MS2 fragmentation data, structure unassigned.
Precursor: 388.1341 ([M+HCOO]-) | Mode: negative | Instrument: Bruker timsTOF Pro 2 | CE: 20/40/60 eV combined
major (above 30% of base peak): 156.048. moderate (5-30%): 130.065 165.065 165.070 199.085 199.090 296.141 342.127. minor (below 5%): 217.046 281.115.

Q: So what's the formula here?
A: C18H21N3O2S
Q: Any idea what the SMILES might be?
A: Cn1c(C(=O)N2CSCC2C(=O)NCC2CC2)cc2ccccc21
Q: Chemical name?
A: N-(cyclopropylmethyl)-3-(1-methyl-1H-indole-2-carbonyl)-1,3-thiazolidine-4-carboxamide
